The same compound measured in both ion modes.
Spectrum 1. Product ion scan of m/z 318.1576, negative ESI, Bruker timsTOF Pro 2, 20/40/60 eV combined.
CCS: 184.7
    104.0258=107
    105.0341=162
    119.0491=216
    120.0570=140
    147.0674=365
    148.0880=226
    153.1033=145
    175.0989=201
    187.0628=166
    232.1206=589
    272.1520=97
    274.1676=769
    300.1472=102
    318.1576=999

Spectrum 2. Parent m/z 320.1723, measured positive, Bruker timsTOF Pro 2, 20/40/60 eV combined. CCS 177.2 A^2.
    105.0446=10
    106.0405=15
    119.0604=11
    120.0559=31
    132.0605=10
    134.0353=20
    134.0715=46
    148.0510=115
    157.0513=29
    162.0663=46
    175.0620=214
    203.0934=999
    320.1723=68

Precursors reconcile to 319.1649 from 318.1576 as [M-H]-; 319.1650 from 320.1723 as [M+H]+.
1. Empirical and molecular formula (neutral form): C15H21N5O3
2. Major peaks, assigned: from the [M-H]- precursor, 274.1676 C14H20N5O-, 232.1206 C11H14N5O-, 175.0989 C9H11N4-, 148.0880 C8H10N3-, 147.0674 C7H7N4-
3. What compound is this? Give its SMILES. O=C(O)CN(CCC)C(=O)c1cn(C)nc1-c1cnn(CC)c1
